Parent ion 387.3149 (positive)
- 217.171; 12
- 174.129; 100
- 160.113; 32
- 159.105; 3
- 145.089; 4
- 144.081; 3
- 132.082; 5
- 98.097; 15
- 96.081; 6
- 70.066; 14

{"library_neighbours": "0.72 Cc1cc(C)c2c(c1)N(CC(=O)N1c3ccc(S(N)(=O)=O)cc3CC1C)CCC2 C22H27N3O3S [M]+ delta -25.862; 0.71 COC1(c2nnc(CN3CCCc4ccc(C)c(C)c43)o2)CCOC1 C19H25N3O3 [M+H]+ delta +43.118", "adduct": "[M+H]+", "neutral_mass": "386.3046", "candidate_formulas": "C21H43N2O2P (+3.6 ppm), C23H38N4O (+7.9 ppm), C13H36F2N10O (+9.0 ppm); 10 CHNOPSFCl formulas within 10 ppm", "formula": "C23H38N4O", "smiles": "c1ccc(N(C)C2CCN(C)CC2)c(CN2CCCC(C(=O)NCCC)C2)c1", "instrument": "Bruker timsTOF Pro 2", "collision_energy": "40 eV", "ccs": "194.6"}
